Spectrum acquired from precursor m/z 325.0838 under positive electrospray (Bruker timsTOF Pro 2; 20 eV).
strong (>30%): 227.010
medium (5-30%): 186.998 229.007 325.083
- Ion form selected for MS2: [M+H]+
- From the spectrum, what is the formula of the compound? C12H15F3N2O3S
- What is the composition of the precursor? C12H16F3N2O3S+
- Major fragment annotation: 227.010 C6H6F3N2O2S+, 186.998 C6H4FN2O2S+
- Does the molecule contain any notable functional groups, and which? sulfonamide, pyridine, trifluoromethyl
- Candidate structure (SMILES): c1(S(=O)(=O)NC2(C)CCOCC2)cccnc1C(F)(F)F
